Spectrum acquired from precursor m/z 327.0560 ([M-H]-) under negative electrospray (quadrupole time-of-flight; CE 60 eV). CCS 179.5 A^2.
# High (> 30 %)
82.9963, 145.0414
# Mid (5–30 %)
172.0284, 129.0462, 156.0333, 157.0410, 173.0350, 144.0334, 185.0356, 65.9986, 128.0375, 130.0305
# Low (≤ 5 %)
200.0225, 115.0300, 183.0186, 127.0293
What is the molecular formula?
C15H12N4O3S
Name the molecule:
methyl 1-[3-(thiophene-2-amido)phenyl]-1H-1,2,3-triazole-4-carboxylate
Best-matching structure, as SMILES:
COC(=O)c1cn(-c2cccc(NC(=O)c3cccs3)c2)nn1
